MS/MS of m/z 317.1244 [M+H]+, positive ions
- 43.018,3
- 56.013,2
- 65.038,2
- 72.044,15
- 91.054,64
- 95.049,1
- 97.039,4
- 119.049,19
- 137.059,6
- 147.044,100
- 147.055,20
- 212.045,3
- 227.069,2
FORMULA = C15H16N4O4
FRAGMENTS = 147.044 C9H7O2+; 119.049 C8H7O+; 91.054 C7H7+; 43.018 C2H3O+
GROUPS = amide; ketone; methoxy; benzene ring
SMILES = COc1nc(CNC(=O)c2ccc(C(C)=O)cc2)nc(OC)n1
INSTRUMENT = Orbitrap ID-X
COLLISION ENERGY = NCE 60
